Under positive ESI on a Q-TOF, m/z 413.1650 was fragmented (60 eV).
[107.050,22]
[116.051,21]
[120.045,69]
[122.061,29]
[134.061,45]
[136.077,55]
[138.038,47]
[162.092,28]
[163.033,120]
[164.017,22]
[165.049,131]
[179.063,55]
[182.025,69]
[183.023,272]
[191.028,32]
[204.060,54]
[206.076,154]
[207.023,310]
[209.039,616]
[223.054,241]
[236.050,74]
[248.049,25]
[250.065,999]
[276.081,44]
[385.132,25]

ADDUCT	[M+H]+
FORMULA	C21H24N4O3S
GROUPS	ester; phenol; aniline nitrogen; benzene ring; piperazine; thiophene; pyrimidine
SMILES	CCOC(=O)c1sc2nc(C)nc(N3CCN(c4ccc(O)cc4)CC3)c2c1C
